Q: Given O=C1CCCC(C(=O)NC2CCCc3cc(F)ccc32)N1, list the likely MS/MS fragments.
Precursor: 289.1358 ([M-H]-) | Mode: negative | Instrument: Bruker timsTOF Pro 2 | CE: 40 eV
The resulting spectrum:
  96.0456, 31 "C5H6NO-"
  109.0454, 6 "C7H6F-"
  123.0564, 57 "C6H7N2O-"
  124.0397, 2 "C6H6NO2-"
  141.0674, 100 "C6H9N2O2-"
CCS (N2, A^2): 171.5
